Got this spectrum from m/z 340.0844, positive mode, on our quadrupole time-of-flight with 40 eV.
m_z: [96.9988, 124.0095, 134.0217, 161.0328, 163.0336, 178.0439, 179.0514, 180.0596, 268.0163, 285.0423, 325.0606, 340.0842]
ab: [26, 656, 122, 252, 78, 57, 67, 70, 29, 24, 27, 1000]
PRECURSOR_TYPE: [M+H]+. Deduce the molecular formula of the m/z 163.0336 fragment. C8H7N2S+. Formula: C14H12F3N5S. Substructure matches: aniline nitrogen, thiophene, pyrimidine, trifluoromethyl. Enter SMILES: CCc1nc(NCc2cnc(C(F)(F)F)nc2)c2ccsc2n1.
